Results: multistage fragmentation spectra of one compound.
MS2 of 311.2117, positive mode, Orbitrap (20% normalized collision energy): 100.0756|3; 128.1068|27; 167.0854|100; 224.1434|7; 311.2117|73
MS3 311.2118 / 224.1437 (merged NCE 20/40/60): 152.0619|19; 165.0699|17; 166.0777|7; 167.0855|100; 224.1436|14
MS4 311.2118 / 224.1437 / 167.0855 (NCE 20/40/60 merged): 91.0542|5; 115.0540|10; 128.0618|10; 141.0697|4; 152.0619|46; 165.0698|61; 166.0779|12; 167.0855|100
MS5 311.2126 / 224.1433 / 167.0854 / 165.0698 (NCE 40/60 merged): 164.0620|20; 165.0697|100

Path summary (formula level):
C20H27N2O+, minus C4H9NO gives C16H18N+, minus C3H7N gives C13H11+, minus H2 gives C13H9+
Q: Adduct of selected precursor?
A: [M+H]+
Q: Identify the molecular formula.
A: C20H26N2O
Q: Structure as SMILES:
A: c1ccc(-c2ccc(CNCCCN3CCOCC3)cc2)cc1
